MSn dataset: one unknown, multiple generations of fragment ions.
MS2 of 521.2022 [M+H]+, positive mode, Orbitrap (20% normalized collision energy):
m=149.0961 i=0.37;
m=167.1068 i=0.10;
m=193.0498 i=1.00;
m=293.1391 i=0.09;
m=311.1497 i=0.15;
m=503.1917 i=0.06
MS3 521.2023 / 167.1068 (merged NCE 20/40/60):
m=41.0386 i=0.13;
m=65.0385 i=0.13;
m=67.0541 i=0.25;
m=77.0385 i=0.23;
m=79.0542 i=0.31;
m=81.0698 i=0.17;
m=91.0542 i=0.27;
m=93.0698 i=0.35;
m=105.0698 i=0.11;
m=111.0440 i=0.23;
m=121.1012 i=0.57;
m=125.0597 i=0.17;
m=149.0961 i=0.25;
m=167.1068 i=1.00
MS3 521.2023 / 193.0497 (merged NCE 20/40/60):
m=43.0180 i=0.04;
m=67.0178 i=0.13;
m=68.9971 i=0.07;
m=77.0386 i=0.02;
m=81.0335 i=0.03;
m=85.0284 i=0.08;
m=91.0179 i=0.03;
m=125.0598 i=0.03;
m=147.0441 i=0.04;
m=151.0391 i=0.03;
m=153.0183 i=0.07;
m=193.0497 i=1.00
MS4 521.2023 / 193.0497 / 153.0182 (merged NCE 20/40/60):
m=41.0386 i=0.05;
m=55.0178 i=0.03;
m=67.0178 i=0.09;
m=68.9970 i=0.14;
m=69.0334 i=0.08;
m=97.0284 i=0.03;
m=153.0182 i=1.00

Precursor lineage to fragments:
C26H33O11+, minus C16H18O9 gives C10H15O2+
C26H33O11+, minus C16H24O7 gives C10H9O4+, minus C3H4 gives C7H5O4+
What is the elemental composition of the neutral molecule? C26H32O11. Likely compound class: Lipids and lipid-like molecules / Saccharolipids. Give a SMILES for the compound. CC(C)(O)C1CC=C(C(=O)OCC2OC(Oc3cc(O)c4c(=O)cc(C)oc4c3)C(O)C(O)C2O)CC1. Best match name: cypellocarpin C. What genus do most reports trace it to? Eucalyptus.
